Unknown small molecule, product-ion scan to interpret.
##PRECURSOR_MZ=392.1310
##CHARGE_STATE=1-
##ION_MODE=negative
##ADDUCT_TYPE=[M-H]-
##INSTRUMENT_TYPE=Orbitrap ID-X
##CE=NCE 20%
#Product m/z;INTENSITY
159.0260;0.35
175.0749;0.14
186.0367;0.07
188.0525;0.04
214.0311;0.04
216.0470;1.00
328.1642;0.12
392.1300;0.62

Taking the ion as [M-H]-, the neutral mass is 392.1310 + 1.0073 = 393.1383 Da.
64 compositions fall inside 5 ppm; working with C23H23NO3S (-4.0 ppm; RDBE 13).
Major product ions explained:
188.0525 C11H10NS-, loss of C12H12O3
186.0367 C11H8NS-, loss of C12H14O3
175.0749 C11H11O2-, loss of C12H11NOS
159.0260 C10H7S-, loss of C13H15NO3
Give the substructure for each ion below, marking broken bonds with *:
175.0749 *C1(O)CCCc2cc(OC)ccc21
159.0260 *c1ccc(-c2ccsc2)cc1
Assigned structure COc1ccc2c(c1)CCCC2(O)CNC(=O)c1ccc(-c2ccsc2)cc1; molecular formula C23H23NO3S.
